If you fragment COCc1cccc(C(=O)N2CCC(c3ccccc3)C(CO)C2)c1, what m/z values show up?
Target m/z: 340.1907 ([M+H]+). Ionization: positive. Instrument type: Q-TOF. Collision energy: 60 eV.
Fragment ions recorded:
MEDIUM, 5-30%: 77.040 [C6H5+],91.055 [C7H7+],119.050 [C8H7O+],121.066 [C8H9O+],149.061 [C9H9O2+]
STRONG, 30-100%: 89.040 [C7H5+]
